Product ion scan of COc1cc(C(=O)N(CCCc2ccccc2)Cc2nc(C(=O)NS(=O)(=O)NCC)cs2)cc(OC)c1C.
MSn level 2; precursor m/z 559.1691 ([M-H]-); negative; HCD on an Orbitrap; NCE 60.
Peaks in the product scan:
[41.9982, 4%] <CNO->
[63.9619, 4%] <O2S->
[77.9651, 100%] <NO2S->
[79.9570, 13%] <O3S->
[83.9909, 5%] <C3H2NS->
[124.0069, 36%]
[176.0349, 3%]
[312.1592, 8%]
